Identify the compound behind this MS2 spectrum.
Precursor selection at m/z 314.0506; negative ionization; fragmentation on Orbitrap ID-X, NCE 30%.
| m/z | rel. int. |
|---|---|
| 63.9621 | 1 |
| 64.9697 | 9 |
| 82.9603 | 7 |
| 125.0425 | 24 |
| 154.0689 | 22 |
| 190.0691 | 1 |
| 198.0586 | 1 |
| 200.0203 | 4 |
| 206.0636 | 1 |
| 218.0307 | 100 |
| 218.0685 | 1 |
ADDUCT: [M-H]-
FORMULA: C11H16F3NO2S2
GROUPS: sulfonamide, thiophene, trifluoromethyl
SMILES: CC(C)(CNS(=O)(=O)CCC(F)(F)F)c1ccsc1
